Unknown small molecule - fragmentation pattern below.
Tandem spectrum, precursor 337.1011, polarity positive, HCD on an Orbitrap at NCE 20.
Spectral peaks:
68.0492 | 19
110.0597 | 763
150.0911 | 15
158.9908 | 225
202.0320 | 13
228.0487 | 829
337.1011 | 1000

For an [M+H]+ ion, the uncharged species has mass 337.1011 - 1.0073 = 336.0938 Da.
Elemental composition C16H17FN2O3S (-1.7 ppm, RDBE 9), picked from 46 formulas within 5 ppm.
Fragment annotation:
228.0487 C10H11FNO2S+, loss of C6H7NO
158.9908 C6H4FO2S+, loss of C10H14N2O
110.0597 C6H8NO+, loss of C10H10FNO2S
Substructures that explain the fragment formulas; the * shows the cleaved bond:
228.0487 *C1CCN(S(=O)(=O)c2ccc(F)cc2)C1
158.9908 *S(=O)(=O)c1ccc(F)cc1
110.0597 *Oc1cccc(C)n1
Identified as Cc1cccc(OC2CCN(S(=O)(=O)c3ccc(F)cc3)C2)n1 (molecular formula C16H17FN2O3S).
